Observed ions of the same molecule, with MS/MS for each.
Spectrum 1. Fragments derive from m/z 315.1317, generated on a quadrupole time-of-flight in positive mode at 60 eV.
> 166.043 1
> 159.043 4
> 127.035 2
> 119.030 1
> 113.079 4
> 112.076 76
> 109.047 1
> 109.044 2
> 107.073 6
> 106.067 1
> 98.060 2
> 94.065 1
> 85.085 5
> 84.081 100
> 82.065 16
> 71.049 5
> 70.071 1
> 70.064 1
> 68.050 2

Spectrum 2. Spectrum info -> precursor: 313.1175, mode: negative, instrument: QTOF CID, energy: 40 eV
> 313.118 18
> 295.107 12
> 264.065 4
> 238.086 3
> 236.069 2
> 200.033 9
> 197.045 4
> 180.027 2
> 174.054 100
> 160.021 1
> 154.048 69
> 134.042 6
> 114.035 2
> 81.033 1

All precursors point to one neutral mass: 314.1244 from 315.1317 as [M+H]+; 314.1248 from 313.1175 as [M-H]-.
Predicted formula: C15H17F3N2O2. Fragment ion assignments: from the [M+H]+ precursor, 112.076 C6H10NO+; 107.073 C7H9N+; 84.081 C5H10N+; 82.065 C5H8N+; 71.049 C4H7O+. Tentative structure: C1(=O)CCCC(C(=O)Nc2cccc(C(F)(F)F)c2C)N1C.
